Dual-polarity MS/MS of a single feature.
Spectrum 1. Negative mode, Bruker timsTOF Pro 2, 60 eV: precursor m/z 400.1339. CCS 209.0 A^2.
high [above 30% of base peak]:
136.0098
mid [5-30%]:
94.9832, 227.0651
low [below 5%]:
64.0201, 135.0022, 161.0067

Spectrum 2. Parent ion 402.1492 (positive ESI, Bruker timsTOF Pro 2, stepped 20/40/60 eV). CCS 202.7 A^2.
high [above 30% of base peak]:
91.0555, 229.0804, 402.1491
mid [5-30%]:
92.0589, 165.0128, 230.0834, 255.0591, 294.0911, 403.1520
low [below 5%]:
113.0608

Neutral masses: 401.1412 from 400.1339 as [M-H]-, 401.1419 from 402.1492 as [M+H]+.
What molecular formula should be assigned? C20H23N3O4S. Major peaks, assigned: from the [M+H]+ precursor, 294.0911 C13H16N3O3S+; 255.0591 C14H11N2OS+; 229.0804 C13H13N2S+; 165.0128 C7H5N2OS+; 91.0555 C7H7+. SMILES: c1ccc(Cn2nc(C)c3cc(C(=O)NC(C)(COC)CC(=O)O)sc32)cc1.
